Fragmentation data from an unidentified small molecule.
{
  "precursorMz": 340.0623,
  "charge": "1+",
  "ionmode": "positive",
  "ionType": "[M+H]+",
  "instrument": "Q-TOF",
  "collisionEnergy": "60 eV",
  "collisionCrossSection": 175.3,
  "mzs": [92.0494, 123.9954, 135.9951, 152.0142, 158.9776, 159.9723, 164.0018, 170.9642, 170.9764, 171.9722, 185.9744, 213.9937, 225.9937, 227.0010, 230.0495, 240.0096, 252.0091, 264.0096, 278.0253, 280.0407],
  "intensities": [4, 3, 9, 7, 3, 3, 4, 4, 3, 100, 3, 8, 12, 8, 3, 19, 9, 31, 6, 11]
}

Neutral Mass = 339.0541
Precursor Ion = C15H16Cl2N3O2+
Fragments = 280.0407 C13H12Cl2N3+, 278.0253 C13H10Cl2N3+, 264.0096 C12H8Cl2N3+, 252.0091 C11H8Cl2N3+, 240.0096 C10H8Cl2N3+, 225.9937 C9H6Cl2N3+, 213.9937 C8H6Cl2N3+
Neutral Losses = C4H8O2 (C4H8O2) to 252.0091
Formula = C15H15Cl2N3O2
Rdbe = 9
Groups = ester; methoxy; benzene ring; aryl chloride
Smiles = COC(=O)C1CCc2nnc(-c3cc(Cl)ccc3Cl)n2CC1
